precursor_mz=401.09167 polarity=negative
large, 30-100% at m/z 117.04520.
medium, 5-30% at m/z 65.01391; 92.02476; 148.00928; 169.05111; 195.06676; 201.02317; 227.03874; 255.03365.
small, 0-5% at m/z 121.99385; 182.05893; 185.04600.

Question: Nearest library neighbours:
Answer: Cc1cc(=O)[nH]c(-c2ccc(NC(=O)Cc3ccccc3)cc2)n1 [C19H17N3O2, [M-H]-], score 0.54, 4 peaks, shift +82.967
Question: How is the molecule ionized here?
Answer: [M-H]-
Question: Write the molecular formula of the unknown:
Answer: C19H14N8OS
Question: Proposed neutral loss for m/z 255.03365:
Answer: C7H6N4
Question: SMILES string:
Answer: O=c1cc(CSc2nnnn2-c2ccccc2)nc2nc(-c3ccccc3)[nH]n12
Question: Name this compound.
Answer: 2-phenyl-5-{[(1-phenyl-1H-tetrazol-5-yl)sulfanyl]methyl}[1,2,4]triazolo[1,5-a]pyrimidin-7(4H)-one
Question: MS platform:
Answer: Orbitrap ID-X
Question: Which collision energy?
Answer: 60% (normalized)
